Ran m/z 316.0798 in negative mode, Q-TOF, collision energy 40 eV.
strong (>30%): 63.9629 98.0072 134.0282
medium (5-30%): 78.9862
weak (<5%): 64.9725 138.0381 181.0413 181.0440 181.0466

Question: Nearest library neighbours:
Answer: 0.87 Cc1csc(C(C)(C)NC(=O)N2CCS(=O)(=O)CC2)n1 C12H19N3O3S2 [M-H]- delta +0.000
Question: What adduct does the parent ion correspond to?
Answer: [M-H]-
Question: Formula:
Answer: C12H19N3O3S2
Question: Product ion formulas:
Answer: 138.0381 C7H8NS-, 134.0282 C4H8NO2S-, 98.0072 C4H4NS-, 78.9862 CH3O2S-, 63.9629 O2S-
Question: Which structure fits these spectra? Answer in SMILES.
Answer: CCC(NC(=O)N1CCS(=O)(=O)CC1)c1nc(C)cs1
